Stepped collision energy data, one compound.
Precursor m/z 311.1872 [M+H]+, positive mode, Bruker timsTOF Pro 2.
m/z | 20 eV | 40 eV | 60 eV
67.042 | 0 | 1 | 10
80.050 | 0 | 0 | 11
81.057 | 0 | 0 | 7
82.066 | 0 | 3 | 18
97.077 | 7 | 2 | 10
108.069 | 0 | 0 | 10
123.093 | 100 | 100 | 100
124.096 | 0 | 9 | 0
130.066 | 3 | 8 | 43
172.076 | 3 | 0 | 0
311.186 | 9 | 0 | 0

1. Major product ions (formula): 130.066 C9H8N+; 123.093 C7H11N2+; 82.066 C5H8N+; 80.050 C5H6N+; 67.042 C4H5N+
2. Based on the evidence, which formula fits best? C18H22N4O
3. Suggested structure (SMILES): Cc1c(C(C)NC(=O)CCc2c[nH]c3ccccc23)cnn1C
